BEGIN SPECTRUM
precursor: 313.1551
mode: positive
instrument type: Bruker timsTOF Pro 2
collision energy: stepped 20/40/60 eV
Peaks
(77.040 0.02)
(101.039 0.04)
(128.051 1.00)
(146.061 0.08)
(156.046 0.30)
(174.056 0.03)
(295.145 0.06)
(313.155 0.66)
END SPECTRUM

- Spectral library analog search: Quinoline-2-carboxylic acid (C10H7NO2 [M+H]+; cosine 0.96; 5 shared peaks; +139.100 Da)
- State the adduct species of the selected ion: [M+H]+
- Monoisotopic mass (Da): 312.1474
- Which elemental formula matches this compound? C18H20N2O3
- Which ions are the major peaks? 295.145 C18H19N2O2+, 156.046 C10H6NO+, 146.061 C9H8NO+, 128.051 C9H6N+
- Substructures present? carboxylic acid, amide, benzene ring, pyridine, piperidine
- Any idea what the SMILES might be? O=C(O)CCC1CCCN(C(=O)c2cc3ccccc3cn2)C1
